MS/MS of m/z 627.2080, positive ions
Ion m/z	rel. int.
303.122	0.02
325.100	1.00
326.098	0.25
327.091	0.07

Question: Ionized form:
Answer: [2M+Na]+
Question: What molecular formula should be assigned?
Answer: C16H18N2O2S
Question: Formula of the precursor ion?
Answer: C32H36N4NaO4S2+
Question: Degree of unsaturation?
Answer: 9
Question: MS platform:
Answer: Bruker timsTOF Pro 2
Question: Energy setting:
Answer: 40 eV
Question: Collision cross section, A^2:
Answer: 259.5
